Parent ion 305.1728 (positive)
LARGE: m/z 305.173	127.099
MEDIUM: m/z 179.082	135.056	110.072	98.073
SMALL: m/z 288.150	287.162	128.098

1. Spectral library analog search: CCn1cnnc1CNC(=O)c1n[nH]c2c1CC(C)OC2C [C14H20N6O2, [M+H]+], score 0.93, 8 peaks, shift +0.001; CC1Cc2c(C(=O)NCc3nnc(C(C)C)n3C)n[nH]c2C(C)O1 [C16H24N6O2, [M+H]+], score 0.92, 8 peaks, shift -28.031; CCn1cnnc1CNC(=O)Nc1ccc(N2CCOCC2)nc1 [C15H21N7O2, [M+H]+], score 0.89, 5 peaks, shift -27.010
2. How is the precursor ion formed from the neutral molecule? [M+H]+
3. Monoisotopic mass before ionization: 304.1648
4. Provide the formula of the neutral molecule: C14H20N6O2
5. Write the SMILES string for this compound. Cc1nnc(CNC(=O)c2n[nH]c3c2CC(C)OC3C)n1C
6. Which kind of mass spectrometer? Bruker timsTOF Pro 2
7. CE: 20/40/60 eV combined
8. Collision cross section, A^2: 178.7
